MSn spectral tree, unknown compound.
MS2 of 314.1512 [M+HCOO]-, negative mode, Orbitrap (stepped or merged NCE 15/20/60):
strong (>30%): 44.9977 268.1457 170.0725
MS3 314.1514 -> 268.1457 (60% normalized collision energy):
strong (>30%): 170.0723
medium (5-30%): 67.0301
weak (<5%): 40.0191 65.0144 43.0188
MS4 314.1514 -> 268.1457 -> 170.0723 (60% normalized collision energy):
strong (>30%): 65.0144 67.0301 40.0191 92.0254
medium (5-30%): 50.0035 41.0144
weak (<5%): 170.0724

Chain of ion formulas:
C17H20N3O3- -(CH2O2)-> C16H18N3O- -(C6H10O)-> C10H8N3-
Q: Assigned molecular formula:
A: C16H19N3O
Q: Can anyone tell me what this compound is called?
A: (1S,2S)-2-[(2-phenylpyrimidin-4-yl)amino]cyclohexan-1-ol
Q: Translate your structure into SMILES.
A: OC1CCCCC1Nc1ccnc(-c2ccccc2)n1
